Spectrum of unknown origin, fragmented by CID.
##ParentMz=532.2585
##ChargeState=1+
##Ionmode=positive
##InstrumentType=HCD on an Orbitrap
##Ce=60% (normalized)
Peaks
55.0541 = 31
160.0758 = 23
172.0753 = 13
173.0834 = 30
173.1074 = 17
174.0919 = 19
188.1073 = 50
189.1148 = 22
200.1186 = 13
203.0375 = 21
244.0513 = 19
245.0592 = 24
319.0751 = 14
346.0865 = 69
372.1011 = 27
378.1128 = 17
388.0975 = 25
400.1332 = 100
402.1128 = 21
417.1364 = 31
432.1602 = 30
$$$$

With [M+H]+ as the ion type, we get M = 532.2585 - 1.0073 = 531.2512.
For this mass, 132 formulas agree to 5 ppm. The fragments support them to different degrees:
C29H34ClN7O -0.2 ppm, 100%
C24H31F2N9O3 -1.1 ppm, 84%
C27H30FN9O2 +1.1 ppm, 73%
C25H43FN3O2PS2 -1.1 ppm, 81%
C26H43ClFN3OS2 -1.5 ppm, 94%
C29H34ClN7O (-0.2 ppm, RDBE 16) gives the best fit to the product ions.
Going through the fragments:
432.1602 C24H23ClN5O+, loss of C5H12N2
417.1364 C23H20ClN5O+, loss of C6H15N2
400.1332 C23H19ClN5+, loss of C6H16N2O
388.0975 C21H15ClN5O+, loss of C8H20N2
372.1011 C21H15ClN5+, loss of C8H20N2O
346.0865 C19H13ClN5+, loss of C10H22N2O
245.0592 C12H10ClN4+, loss of C17H25N3O
188.1073 C12H14NO+, loss of C17H21ClN6
55.0541 C4H7+, loss of C25H28ClN7O
Annotation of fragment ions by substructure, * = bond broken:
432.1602 *C1CCN(c2ccc(Nc3ncc(Cl)c(-c4c[nH]c5ccccc45)n3)c(OC)c2)CC1
417.1364 *Oc1cc(N2CCC(*)CC2)ccc1Nc1ncc(Cl)c(-c2c[nH]c3ccccc23)n1
400.1332 *c1cc(N2CCC(*)CC2)ccc1Nc1ncc(Cl)c(-c2c[nH]c3ccccc23)n1
245.0592 *Nc1ncc(Cl)c(-c2c[nH]c3ccccc23)n1
Top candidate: HG-14-10-04, C29H34ClN7O, SMILES c1nc(Nc2ccc(N3CCC(N4CCN(C)CC4)CC3)cc2OC)nc(-c2c[nH]c3ccccc23)c1Cl
Chemotaxonomic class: Piperidines / Phenylpiperidines
